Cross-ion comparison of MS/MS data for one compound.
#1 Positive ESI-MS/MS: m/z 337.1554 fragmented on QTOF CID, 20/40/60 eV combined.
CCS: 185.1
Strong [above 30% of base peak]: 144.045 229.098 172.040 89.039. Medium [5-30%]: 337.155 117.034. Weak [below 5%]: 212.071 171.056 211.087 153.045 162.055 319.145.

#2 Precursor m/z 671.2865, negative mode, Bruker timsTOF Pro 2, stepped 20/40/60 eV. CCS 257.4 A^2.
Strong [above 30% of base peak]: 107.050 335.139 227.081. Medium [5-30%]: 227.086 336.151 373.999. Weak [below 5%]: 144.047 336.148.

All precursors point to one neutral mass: 336.1481 from 337.1554 as [M+H]+, 336.1469 from 671.2865 as [2M-H]-.
Composition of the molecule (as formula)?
C20H20N2O3
Formula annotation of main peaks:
from the [2M-H]- precursor, 335.139 C20H19N2O3-, 227.081 C13H11N2O2-, 144.047 C9H6NO-, 107.050 C7H7O-
Structure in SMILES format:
N(CC(C)Oc1cccc(C)c1)C(=O)c1cc2ccccc2c(=O)[nH]1
